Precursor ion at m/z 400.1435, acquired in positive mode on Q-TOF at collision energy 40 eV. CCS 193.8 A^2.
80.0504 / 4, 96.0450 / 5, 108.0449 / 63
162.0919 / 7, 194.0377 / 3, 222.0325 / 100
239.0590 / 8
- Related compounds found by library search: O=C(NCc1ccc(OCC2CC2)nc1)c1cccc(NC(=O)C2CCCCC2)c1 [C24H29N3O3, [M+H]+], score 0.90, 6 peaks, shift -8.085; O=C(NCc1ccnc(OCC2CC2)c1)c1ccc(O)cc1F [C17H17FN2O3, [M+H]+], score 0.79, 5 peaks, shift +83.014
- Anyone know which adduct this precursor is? [M+H]+
- What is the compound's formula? C21H22ClN3O3
- Neutral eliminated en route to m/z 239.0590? C10H11NO
- Structure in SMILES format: c1(N2CCCC2=O)ccc(Cl)c(C(=O)NCc2ccc(OCC3CC3)nc2)c1
